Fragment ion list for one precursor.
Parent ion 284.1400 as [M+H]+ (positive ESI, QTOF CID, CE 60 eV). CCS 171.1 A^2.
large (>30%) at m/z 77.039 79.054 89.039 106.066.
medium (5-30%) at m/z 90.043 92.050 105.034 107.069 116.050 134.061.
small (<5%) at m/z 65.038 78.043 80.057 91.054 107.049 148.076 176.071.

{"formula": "C16H17N3O2", "smiles": "c1cc(CNC(C)=O)ccc1C(=O)Nc1ncccc1C"}
